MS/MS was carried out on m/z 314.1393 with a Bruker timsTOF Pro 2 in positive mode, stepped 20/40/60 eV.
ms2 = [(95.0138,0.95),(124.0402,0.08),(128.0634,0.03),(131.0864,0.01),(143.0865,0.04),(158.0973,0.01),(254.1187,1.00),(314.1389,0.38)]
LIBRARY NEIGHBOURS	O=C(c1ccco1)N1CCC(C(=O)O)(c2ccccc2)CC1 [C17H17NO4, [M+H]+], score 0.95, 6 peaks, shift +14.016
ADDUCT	[M+H]+
FORMULA	C18H19NO4
SMILES	COC(=O)C1(c2ccccc2)CCN(C(=O)c2ccoc2)CC1
